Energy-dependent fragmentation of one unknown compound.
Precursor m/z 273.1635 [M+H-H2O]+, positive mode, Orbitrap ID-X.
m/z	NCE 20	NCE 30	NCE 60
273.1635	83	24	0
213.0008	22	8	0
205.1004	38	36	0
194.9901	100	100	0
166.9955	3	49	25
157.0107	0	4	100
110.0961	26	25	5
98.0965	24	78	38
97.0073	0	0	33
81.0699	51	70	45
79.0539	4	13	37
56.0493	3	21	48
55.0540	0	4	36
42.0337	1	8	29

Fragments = 205.1004 C8H17N2O2S+; 110.0961 C7H12N+; 98.0965 C6H12N+; 81.0699 C6H9+; 79.0539 C6H7+; 56.0493 C3H6N+; 55.0540 C4H7+; 42.0337 C2H4N+
Formula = C13H26N2O3S
Smiles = CC1CCN(S(=O)(=O)N(C)CC2(O)CCCC2)CC1
